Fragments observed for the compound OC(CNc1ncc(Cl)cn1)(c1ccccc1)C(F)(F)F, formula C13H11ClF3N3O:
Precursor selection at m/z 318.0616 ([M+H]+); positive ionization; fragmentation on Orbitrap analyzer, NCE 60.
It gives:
M/Z: 91.054 121.044 127.035 130.016 131.000 140.001 141.051 151.035 154.016 158.011 173.051 191.061 200.061 224.062 230.048 240.032 244.068 259.030 260.038 280.045
relative abundance: 15 6 7 10 40 9 4 4 5 3 7 17 3 4 5 23 6 14 100 31
assignment: [C7H7+] - [C7H5F2+] [C4H5ClN3+] - [C5H3ClN3+] [C8H7F2+] [C9H5F2+] [C6H5ClN3+] - - - - - [C12H9ClN3+] - [C13H8F2N3+] [C13H7ClFN3+] [C13H8ClFN3+] [C13H9ClF2N3+]
